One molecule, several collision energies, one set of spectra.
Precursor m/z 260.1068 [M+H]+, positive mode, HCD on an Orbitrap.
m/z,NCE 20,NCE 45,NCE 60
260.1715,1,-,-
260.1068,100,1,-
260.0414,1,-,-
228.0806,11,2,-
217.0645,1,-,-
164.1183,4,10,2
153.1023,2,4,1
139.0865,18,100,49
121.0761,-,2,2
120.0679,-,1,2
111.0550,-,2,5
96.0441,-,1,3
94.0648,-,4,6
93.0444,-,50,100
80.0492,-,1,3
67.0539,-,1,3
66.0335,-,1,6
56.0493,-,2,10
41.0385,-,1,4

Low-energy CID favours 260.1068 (C10H18N3O3S+), whereas high-energy CID favours 93.0444 (C5H5N2+).
{"fragments": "228.0806 C9H14N3O2S+; 139.0865 C7H11N2O+; 93.0444 C5H5N2+; 56.0493 C3H6N+", "formula": "C10H17N3O3S", "smiles": "CCNS(=O)(=O)c1cc(NCCOC)ccn1"}
